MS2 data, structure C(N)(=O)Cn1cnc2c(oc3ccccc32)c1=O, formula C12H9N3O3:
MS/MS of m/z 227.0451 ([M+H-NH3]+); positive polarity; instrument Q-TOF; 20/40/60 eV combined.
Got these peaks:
114.034 41
116.051 8
144.045 11
169.041 55
170.025 8
199.051 100
CCS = 141.9
